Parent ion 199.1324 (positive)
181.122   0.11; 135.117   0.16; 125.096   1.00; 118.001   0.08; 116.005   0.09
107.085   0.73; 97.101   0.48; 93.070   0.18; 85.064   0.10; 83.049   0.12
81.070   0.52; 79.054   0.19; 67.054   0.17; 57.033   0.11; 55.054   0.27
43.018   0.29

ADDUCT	[M+H-H2O]+
NEUTRAL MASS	216.1362
CANDIDATE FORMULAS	C11H20O4 (-2.2 ppm), C12H21FS (+4.1 ppm)
FORMULA	C11H20O4
PRECURSOR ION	C11H19O3+
FRAGMENTS	125.096 C8H13O+; 107.085 C8H11+; 81.070 C6H9+
RDBE	2
CLASS	Oxolanes
SMILES	C(C)(C(=O)O)C1CCC(CC(O)CC)O1
NAME	Homononactinic acid
INSTRUMENT	Orbitrap ID-X
COLLISION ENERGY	NCE 20%
